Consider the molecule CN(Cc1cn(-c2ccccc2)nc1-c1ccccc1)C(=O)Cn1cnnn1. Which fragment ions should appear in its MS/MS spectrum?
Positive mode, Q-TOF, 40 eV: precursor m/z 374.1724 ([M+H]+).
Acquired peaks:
mz,intensity
104.050,31
117.058,20
130.066,65
216.082,33
217.089,27
218.086,20
232.100,38
233.108,100
CCS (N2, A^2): 184.7
